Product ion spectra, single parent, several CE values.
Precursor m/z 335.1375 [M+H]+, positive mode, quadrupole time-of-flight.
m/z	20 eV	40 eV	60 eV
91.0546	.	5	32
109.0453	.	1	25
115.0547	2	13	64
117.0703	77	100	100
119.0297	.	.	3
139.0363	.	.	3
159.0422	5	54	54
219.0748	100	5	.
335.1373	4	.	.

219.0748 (C9H10F3N2O+) rules the low-energy spectrum, and 117.0703 (C9H9+) rules the high-energy one.
Question: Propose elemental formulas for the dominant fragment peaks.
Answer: 219.0748 C9H10F3N2O+, 159.0422 C8H6F3+, 117.0703 C9H9+, 115.0547 C9H7+, 109.0453 C7H6F+, 91.0546 C7H7+
Question: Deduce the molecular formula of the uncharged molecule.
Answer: C18H17F3N2O
Question: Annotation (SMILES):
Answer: O=C(NCc1ccc(C(F)(F)F)cc1)NC1CCc2ccccc21
